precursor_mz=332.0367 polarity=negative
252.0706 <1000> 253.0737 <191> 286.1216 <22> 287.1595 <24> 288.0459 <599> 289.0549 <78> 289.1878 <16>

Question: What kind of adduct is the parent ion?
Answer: [M-H]-
Question: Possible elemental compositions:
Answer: C13H16ClNO5S (+0.6 ppm), C12H16NO6PS (+1.1 ppm), C14H17ClFNOS2 (+4.7 ppm), C17H13F2NS2 (-5.3 ppm), C10H15F3NO4PS (+8.5 ppm); 91 CHNOPSFCl formulas within 10 ppm
Question: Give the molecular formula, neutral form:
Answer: C13H16ClNO5S
Question: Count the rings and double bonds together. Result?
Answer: 6
Question: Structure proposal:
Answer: COCC(NS(=O)(=O)c1ccc(C(=O)O)c(Cl)c1)C1CC1
Question: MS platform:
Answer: Bruker timsTOF Pro 2
Question: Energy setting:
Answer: 20 eV
Question: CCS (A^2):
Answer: 180.4
